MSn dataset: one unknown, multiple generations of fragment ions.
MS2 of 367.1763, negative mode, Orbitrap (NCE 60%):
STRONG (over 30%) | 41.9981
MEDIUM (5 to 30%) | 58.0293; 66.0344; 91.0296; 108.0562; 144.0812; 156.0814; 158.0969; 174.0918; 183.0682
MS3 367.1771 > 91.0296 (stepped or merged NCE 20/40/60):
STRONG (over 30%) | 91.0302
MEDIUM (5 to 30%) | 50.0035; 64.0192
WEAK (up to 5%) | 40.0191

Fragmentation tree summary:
C20H23N4O3- -(C15H20N2O3)-> C5H3N2-
Adduct	[M-H]-
Formula	C20H24N4O3
Smiles	CCc1cccc2c(CC(=O)N3CC(OC)CC3c3nnc(C)o3)c[nH]c12
Name	2-(7-ethyl-1H-indol-3-yl)-1-[(2R,4S)-4-methoxy-2-(5-methyl-1,3,4-oxadiazol-2-yl)pyrrolidin-1-yl]ethan-1-one
